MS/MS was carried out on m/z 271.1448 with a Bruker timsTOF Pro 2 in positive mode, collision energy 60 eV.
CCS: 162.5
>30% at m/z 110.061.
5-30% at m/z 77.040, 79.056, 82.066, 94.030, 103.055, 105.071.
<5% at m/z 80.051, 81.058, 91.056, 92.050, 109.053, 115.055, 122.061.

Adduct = [M+H]+
Formula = C16H18N2O2
Smiles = Cc1ccc(OCC(=O)NC(C)c2ccccc2)cn1
